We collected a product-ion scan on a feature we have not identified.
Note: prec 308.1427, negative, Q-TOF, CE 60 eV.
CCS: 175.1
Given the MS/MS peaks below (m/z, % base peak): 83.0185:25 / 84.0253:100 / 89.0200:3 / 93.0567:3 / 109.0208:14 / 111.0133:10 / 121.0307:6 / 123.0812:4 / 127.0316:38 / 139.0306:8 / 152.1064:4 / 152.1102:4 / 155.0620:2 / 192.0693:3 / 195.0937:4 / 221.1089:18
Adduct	[M-H]-
Neutral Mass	309.1489
Formula	C15H20FN3O3
Name	(2R,5S)-5-[1-(4-fluoro-1H-pyrrole-2-carbonyl)piperidin-4-yl]oxolane-2-carboxamide
Smiles	N1(C(=O)c2cc(F)c[nH]2)CCC(C2CCC(C(N)=O)O2)CC1
